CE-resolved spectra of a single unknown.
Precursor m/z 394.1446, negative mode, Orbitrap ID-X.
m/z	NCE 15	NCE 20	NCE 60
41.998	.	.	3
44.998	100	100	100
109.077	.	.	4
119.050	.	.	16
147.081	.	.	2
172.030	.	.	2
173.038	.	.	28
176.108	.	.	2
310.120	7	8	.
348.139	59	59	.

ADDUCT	[M+HCOO]-
FRAGMENTS	348.139 C17H22N3O3S-, 173.038 C6H9N2O2S-, 119.050 C8H7O-
FORMULA	C17H23N3O3S
SMILES	c1cc(O)ccc1C1CCN(S(=O)(=O)c2c(C)nn(C)c2C)CC1
